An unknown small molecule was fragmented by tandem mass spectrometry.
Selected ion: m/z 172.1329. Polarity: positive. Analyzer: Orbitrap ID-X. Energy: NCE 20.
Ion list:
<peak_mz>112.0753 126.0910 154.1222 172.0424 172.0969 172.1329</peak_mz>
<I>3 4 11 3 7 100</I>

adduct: [M+H]+
precursor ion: C9H18NO2+
neutral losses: H2O (water) to 154.1222
formula: C9H17NO2
rdbe: 2
smiles: CC1CNCCC1CCC(=O)O
